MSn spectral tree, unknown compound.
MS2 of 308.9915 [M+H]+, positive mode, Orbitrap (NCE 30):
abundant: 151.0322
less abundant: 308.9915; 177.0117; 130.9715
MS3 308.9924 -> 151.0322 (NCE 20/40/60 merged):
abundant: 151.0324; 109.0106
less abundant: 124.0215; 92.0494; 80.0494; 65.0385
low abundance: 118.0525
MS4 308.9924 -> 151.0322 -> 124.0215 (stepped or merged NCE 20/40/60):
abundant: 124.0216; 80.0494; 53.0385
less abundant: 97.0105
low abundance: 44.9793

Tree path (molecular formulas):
C13H10ClN2OS2+ -(C6H3ClOS)-> C7H7N2S+ -(CHN)-> C6H6NS+
Which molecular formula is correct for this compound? C13H9ClN2OS2
Structure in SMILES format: O=C(Cc1ccc(Cl)s1)Nc1nc2ccccc2s1
